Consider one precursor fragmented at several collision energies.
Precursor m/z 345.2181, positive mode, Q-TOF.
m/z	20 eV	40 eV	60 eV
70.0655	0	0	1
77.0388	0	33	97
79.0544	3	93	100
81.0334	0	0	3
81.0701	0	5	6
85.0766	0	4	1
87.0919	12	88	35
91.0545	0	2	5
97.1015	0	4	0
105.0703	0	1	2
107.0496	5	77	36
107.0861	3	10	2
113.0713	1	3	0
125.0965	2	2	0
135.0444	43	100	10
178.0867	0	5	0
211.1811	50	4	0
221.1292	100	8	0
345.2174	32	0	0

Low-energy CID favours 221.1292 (C12H17N2O2+), whereas high-energy CID favours 79.0544 (C6H7+).
adduct	[M+H]+
formula	C20H28N2O3
smiles	O=C(CCC1CCCC1)N1CCN(C(=O)C2CC2c2ccco2)CC1
